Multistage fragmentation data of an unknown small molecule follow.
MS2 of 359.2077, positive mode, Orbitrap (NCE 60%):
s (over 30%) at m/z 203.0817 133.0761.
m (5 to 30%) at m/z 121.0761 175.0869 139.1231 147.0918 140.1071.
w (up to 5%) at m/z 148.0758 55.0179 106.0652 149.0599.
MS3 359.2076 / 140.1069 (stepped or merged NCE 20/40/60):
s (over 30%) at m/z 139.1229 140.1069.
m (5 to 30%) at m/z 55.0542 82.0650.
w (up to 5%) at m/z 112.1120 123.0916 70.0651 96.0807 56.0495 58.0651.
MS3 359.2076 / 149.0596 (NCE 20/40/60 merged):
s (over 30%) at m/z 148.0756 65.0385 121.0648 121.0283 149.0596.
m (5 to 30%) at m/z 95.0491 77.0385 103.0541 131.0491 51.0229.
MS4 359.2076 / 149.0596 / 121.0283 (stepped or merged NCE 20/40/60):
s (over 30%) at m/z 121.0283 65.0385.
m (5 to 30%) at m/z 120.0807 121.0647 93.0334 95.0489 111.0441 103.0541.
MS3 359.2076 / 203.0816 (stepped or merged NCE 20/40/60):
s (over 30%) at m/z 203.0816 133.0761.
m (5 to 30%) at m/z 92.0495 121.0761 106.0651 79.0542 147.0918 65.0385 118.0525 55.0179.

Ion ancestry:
C19H27N4O3+, minus C11H13N3O2 gives C8H14NO+
C19H27N4O3+, minus C8H16N2O gives C11H11N2O2+
Question: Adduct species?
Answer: [M+H]+
Question: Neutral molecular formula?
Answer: C19H26N4O3
Question: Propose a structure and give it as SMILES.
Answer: CC(CNC(=O)c1ccc2c(c1)NC(=O)CCN2C)N1CCCCC1=O
